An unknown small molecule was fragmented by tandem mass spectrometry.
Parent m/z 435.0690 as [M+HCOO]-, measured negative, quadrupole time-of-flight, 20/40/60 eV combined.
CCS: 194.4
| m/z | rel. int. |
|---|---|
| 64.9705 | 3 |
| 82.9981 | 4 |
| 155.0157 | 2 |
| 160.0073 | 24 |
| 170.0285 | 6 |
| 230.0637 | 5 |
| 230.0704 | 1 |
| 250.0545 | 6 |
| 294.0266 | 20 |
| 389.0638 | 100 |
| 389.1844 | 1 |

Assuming [M+HCOO]-, subtracting the adduct gives 435.0690 - 44.9982 = 390.0708 Da for the neutral.
Accurate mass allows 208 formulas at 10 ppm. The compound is C18H18N2O4S2 (0.0 ppm, 11 rings plus double bonds).
Product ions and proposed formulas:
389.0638 C18H17N2O4S2-, loss of formic acid from the adduct (CH2O2)
294.0266 C13H12NO3S2-, loss of C6H7NO3
250.0545 C12H12NO3S-, loss of C7H7NO3S
230.0637 C13H12NOS-, loss of C6H7NO5S
170.0285 C7H8NO2S-, loss of C12H11NO4S
160.0073 C5H6NO3S-, loss of C14H13NO3S
64.9705 HO2S-, loss of C19H18N2O4S
Structural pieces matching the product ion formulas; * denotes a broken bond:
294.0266 *S(=O)(=O)c1ccc(C)c(C(=O)NCc2cccs2)c1
250.0545 *c1cc(S(=O)(=O)NCc2ccco2)ccc1C
230.0637 *c1ccc(C)c(C(=O)NCc2cccs2)c1
170.0285 *NS(=O)(=O)c1ccc(C)c(*)c1
Annotation: S(=O)(=O)(NCc1ccco1)c1ccc(C)c(C(=O)NCc2cccs2)c1, C18H18N2O4S2
